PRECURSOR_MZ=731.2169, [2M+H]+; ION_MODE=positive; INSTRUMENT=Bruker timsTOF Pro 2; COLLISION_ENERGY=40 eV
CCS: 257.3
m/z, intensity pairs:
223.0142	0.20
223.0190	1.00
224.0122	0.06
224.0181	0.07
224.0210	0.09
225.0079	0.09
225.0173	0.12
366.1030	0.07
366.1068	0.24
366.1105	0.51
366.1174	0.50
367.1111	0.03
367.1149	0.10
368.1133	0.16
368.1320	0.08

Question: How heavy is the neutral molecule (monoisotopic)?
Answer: 365.1045
Question: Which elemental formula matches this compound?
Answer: C16H19N3O5S
Question: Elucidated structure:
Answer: COC(=O)C1CCN(C(=O)c2cc3c(=O)n(C)c(=O)n(C)c3s2)CC1
